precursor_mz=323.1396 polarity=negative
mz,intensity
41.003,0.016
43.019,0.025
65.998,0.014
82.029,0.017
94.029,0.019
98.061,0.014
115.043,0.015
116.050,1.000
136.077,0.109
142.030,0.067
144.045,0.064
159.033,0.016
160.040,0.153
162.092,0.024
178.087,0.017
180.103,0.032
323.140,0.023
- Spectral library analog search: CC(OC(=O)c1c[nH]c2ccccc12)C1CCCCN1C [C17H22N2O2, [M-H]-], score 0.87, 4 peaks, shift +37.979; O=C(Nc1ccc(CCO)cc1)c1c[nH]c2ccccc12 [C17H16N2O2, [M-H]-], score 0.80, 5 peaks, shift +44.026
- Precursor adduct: [M-H]-
- Determine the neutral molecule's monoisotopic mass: 324.1474
- Which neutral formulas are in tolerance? C7H20F4N8S (+0.3 ppm), C14H21ClN6O (+1.0 ppm), C19H20N2O3 (-1.6 ppm), C12H20N8OS (-3.7 ppm); 21 CHNOPSFCl formulas within 5 ppm
- What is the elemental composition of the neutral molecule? C19H20N2O3
- Precursor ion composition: C19H19N2O3-
- Which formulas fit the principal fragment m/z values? 160.040 C9H6NO2-; 136.077 C8H10NO-; 116.050 C8H6N-
- Ontology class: Indoles and derivatives / Indolecarboxylic acids and derivatives
- Structural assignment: O=C(OC1CC2CC3CC(C1)N2CC3=O)c1c[nH]c2ccccc12
- Substance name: dolasetron
- Which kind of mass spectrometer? Orbitrap ID-X
- Collision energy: NCE 60%
